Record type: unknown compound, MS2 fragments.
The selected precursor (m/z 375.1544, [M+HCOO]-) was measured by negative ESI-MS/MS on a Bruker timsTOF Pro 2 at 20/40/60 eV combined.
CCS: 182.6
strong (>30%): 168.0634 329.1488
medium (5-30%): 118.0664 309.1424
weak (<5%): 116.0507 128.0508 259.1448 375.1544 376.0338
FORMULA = C16H21F3N2O2
SMILES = O=C(NC1CCC(O)CC1)NC(Cc1ccccc1)C(F)(F)F
